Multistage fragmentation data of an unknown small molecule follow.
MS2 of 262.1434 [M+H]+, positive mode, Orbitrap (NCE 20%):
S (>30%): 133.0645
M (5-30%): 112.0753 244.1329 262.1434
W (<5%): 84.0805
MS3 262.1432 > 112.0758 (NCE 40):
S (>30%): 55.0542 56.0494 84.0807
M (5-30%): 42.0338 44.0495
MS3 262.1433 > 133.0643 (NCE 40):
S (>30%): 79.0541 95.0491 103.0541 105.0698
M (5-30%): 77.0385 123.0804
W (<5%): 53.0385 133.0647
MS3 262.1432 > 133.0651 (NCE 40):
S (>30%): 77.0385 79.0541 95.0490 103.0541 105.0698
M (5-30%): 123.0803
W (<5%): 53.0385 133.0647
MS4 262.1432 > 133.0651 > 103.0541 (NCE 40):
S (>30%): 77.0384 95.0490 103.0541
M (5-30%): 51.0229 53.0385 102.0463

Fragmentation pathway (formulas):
C15H20NO3+ -(C9H10O2)-> C6H10NO+
C15H20NO3+ -(C6H11NO2)-> C9H9O+ -(CH2O)-> C8H7+
formula	C15H19NO3
smiles	C1C(C(=O)O)CCCN1C(=O)c1cc(C)cc(C)c1
name	1-(3,5-dimethylbenzoyl)piperidine-3-carboxylic acid
